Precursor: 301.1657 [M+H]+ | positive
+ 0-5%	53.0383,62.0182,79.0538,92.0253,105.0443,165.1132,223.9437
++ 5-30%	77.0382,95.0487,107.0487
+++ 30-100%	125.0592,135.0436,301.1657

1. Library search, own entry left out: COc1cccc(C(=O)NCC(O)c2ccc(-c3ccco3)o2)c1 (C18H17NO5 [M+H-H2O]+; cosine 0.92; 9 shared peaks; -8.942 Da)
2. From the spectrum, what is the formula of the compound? C16H20N4O2
3. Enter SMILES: COc1cccc(C(=O)N2CCn3c(nnc3C(C)C)C2)c1
4. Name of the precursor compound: 7-(3-METHOXYBENZOYL)-3-(PROPAN-2-YL)-5H,6H,7H,8H-[1,2,4]TRIAZOLO[4,3-A]PYRAZINE
5. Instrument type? Orbitrap ID-X
6. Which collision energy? NCE 20/30/45/60 merged
